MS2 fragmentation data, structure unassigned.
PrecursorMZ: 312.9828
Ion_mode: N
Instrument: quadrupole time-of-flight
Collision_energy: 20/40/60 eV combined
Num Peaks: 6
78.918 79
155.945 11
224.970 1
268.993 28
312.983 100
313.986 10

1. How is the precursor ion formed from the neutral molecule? [M-H]-
2. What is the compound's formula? C11H11BrN2O4
3. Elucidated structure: O=C(O)C1CN(C(=O)c2ccncc2Br)CCO1
